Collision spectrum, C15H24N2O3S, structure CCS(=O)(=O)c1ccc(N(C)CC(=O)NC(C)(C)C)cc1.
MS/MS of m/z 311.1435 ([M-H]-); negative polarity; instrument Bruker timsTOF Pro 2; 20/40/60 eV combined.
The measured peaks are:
    m=93.0036 i=100 (C2H5O2S-)
    m=139.9938 i=413 (C6H4O2S-)
    m=168.0113 i=111 (C7H6NO2S-)
    m=169.0326 i=999 (C8H9O2S-)
    m=197.0541 i=46
    m=212.0747 i=338 (C10H14NO2S-)
    m=311.1440 i=647 (C15H23N2O3S-)
Collision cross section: 177.4
